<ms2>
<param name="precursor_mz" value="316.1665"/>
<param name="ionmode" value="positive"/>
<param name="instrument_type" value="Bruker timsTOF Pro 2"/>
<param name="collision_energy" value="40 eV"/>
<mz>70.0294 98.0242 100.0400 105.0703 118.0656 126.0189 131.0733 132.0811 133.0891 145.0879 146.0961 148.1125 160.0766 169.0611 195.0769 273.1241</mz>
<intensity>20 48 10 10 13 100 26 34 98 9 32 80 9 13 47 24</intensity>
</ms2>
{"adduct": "[M+H]+", "neutral_mass": "315.1583", "precursor_ion": "C17H22N3O3+", "fragments": "195.0769 C9H11N2O3+, 148.1125 C10H14N+, 146.0961 C10H12N+, 133.0891 C9H11N+, 132.0811 C9H10N+, 131.0733 C9H9N+, 126.0189 C5H4NO3+, 98.0242 C4H4NO2+", "formula": "C17H21N3O3", "rdbe": "9", "groups": "amide; methoxy; aniline nitrogen; benzene ring; piperazine", "smiles": "COc1cc(C(=O)N2CCN(c3cccc(C)c3C)CC2)on1"}
